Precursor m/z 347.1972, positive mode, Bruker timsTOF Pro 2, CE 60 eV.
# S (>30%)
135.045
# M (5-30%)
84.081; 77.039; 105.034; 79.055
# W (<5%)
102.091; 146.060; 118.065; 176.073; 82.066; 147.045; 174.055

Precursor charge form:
[M+H]+
What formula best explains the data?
C19H26N2O4
Product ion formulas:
135.045 C8H7O2+, 84.081 C5H10N+, 77.039 C6H5+
Motif-indicating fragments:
135.045 = methylenedioxybenzyl or methoxybenzoyl; 84.081 = tetrahydropyridinium (piperidine type); 77.039 = phenyl
Anyone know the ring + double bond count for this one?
8
Can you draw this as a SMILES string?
CC1CN(C2CCN(C(=O)Cc3ccc4c(c3)OCO4)CC2)CCO1
